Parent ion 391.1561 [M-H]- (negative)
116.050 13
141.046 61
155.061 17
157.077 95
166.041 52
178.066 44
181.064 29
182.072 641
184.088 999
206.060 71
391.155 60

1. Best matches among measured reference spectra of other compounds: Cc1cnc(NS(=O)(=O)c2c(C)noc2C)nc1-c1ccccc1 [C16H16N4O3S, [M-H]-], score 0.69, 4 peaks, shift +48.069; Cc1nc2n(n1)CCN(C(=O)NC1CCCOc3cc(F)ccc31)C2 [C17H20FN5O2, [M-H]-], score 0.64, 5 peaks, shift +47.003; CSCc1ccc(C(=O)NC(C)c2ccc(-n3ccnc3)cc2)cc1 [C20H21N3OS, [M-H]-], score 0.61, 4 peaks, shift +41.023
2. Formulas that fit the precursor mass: C17H29F5S2 (+0.7 ppm), C25H20N4O (-0.9 ppm), C15H26F2N6S2 (+1.4 ppm), C14H28ClF3N4OS (+2.4 ppm); 57 CHNOPSFCl formulas within 5 ppm
3. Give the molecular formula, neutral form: C25H20N4O
4. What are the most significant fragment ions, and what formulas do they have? 206.060 C14H8NO-, 184.088 C11H10N3-, 182.072 C11H8N3-, 166.041 C10H4N3-, 157.077 C10H9N2-
5. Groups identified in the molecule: urea; benzene ring; pyrimidine
6. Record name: TrkA-IN-1
7. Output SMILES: c1ccc2c(c1)-c1ccccc1C2NC(=O)Nc1cnc(C)nc1-c1ccccc1
8. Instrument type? Orbitrap ID-X, MSn scans merged into one pseudo-MS2
9. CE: merged NCE 20/30/40/60
